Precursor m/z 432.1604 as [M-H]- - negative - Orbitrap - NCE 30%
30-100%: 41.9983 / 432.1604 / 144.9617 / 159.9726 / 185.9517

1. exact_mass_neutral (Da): 433.1688
2. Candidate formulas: C16H25ClF5N5O (+2.1 ppm), C11H25F2N9O5S (+2.2 ppm), C23H29Cl2N3O (-2.5 ppm), C13H31N5O7S2 (+2.7 ppm); 79 CHNOPSFCl formulas within 5 ppm
3. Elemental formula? C23H29Cl2N3O
4. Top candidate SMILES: N(C(=O)N(Cc1ccccc1)C1CCN(CCCC)CC1)c1ccc(Cl)c(Cl)c1
5. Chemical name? NAcM-OPT
